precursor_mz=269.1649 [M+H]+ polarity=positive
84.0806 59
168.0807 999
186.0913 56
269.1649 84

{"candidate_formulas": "C17H20N2O (+0.2 ppm), C9H22ClFN6 (-0.8 ppm), C7H18F2N8O (+1.7 ppm), C9H24N4O3S (+2.7 ppm), C14H21FN2O2 (-4.0 ppm)", "formula": "C17H20N2O", "fragments": "186.0913 C12H12NO+; 168.0807 C12H10N+; 84.0806 C5H10N+", "diagnostic_ions": "84.0806 = tetrahydropyridinium (piperidine type)", "groups": "secondary amine; benzene ring; pyridine; piperidine", "smiles": "C(OC1CCNCC1)(c1ccccc1)c1ccccn1", "instrument": "Orbitrap ID-X", "collision_energy": "NCE 20%"}
